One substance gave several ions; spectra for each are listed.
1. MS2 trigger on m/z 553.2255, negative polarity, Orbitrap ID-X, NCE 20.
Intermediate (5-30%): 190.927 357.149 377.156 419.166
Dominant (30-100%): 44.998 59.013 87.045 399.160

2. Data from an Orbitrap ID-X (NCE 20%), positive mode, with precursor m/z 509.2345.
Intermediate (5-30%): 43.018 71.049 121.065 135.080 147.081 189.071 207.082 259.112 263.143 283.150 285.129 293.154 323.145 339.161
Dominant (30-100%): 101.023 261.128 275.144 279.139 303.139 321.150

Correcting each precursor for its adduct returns 508.2273 from 553.2255 as [M+HCOO]-, 508.2272 from 509.2345 as [M+H]+.
Q: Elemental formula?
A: C27H34F2O7
Q: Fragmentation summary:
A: from the [M+H]+ precursor, 303.139 C18H20FO3+; 279.139 C16H20FO3+; 275.144 C17H20FO2+; 261.128 C16H18FO2+; 101.023 C4H5O3+
Q: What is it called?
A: difluprednate
Q: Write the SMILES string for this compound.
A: CCCC(=O)OC1(C(=O)COC(C)=O)CCC2C3CC(F)C4=CC(=O)C=CC4(C)C3(F)C(O)CC21C
